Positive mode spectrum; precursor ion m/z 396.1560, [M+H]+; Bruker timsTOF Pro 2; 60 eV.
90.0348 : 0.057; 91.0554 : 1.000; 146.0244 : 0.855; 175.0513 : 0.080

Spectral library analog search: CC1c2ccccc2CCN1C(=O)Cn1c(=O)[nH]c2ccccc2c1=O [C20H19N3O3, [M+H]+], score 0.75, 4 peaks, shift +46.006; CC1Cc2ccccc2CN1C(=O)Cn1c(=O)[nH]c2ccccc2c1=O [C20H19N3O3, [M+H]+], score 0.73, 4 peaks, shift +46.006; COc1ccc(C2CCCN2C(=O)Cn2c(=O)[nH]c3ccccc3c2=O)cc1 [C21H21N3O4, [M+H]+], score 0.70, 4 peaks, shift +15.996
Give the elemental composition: C21H21N3O5
What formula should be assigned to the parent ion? C21H22N3O5+
Signature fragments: 91.0554 = benzyl/tropylium
Annotation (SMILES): c1cccc(CN(CCC(=O)OC)C(=O)Cn2c(=O)[nH]c3ccccc3c2=O)c1
